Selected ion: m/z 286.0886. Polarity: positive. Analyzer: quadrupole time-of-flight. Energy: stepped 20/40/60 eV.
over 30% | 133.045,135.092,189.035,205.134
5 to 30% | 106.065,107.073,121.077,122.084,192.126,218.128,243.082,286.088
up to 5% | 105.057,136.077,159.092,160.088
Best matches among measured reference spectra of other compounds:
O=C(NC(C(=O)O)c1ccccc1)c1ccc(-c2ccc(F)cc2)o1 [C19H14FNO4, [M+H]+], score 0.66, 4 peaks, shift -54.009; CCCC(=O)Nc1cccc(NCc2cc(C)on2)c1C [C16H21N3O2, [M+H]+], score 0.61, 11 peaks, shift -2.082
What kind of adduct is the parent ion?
[M+H-H2O]+
Anyone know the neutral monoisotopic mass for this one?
303.0907
Formulas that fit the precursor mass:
C11H24Cl2NO2P (-0.9 ppm), C16H14FNO4 (+4.0 ppm), C9H23ClN3O2PS (-6.0 ppm), C11H20F3NOS2 (-6.4 ppm); 47 CHNOPSFCl formulas within 10 ppm
Provide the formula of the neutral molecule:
C16H14FNO4
Enter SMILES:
O=C(NCC1(C(=O)O)CC1)c1ccc(-c2ccc(F)cc2)o1
